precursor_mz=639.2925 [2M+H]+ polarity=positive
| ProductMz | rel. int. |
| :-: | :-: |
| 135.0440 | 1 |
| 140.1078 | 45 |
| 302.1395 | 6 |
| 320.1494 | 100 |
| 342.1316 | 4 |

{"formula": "C17H21NO5", "fragments": "320.1494 C17H22NO5+, 302.1395 C17H20NO4+, 140.1078 C8H14NO+", "groups": "carboxylic acid, amide, benzene ring, piperidine", "name": "3-[1-(2,3-dihydro-1,4-benzodioxine-2-carbonyl)piperidin-2-yl]propanoic acid", "smiles": "O=C(O)CCC1CCCCN1C(=O)C1COc2ccccc2O1", "instrument": "Bruker timsTOF Pro 2", "collision_energy": "40 eV", "ccs": "232.4"}
